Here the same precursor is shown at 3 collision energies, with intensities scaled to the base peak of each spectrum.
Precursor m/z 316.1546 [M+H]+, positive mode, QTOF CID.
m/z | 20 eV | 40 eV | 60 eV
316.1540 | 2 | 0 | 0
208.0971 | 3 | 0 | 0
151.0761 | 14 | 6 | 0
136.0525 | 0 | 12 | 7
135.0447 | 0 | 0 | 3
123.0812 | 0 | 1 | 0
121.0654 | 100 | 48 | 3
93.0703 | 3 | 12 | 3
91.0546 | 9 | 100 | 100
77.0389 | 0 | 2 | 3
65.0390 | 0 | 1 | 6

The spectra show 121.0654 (C8H9O+) as the strongest signal at low energy, with 91.0546 (C7H7+) taking its place at high energy.
Fragments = 151.0761 C9H11O2+; 136.0525 C8H8O2+; 121.0654 C8H9O+; 93.0703 C7H9+; 91.0546 C7H7+
Formula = C18H21NO4
Smiles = COc1ccccc1CNC(=O)COc1ccc(C)cc1OC
